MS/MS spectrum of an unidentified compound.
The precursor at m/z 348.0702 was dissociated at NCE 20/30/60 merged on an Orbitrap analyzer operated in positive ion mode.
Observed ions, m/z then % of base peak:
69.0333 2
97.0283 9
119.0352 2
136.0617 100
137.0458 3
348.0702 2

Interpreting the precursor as [M+H]+ gives M = 348.0702 - 1.0073, i.e. 347.0629 Da.
Elemental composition C10H14N5O7P (-0.5 ppm, RDBE 7), picked from 51 formulas within 5 ppm.
Fragments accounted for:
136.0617 C5H6N5+, loss of C5H9O7P; protonated adenine
97.0283 C5H5O2+, loss of C5H10N5O5P
The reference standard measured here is 5'-adenylic acid, C10H14N5O7P, Nc1ncnc2c1ncn2C1OC(COP(=O)(O)O)C(O)C1O.
FYI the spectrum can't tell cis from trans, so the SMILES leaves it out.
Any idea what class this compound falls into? Purine ribonucleotides
